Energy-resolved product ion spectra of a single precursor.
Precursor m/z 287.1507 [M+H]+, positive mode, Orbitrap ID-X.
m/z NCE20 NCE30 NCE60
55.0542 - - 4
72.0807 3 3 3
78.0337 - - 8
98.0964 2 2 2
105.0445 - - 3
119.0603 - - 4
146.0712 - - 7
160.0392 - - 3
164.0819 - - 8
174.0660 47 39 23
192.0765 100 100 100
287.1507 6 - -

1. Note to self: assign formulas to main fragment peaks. 174.0660 C9H8N3O+
2. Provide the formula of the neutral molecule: C15H18N4O2
3. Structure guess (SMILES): Cc1cc(C)n2ncc(C(=O)N3CCOCC34CC4)c2n1
